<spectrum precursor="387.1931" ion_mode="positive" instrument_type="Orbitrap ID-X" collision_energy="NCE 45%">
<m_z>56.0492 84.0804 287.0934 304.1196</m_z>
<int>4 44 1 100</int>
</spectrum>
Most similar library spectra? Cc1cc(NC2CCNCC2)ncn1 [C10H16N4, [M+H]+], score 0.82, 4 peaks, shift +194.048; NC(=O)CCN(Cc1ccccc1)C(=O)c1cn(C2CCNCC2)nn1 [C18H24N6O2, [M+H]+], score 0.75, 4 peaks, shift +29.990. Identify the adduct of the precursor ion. [M+H]+. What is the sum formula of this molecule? C22H22N6O. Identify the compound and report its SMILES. Nc1ncnc2c1c(-c1ccc(Oc3ccccc3)cc1)nn2C1CCCNC1. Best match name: Btk inhibitor 1.
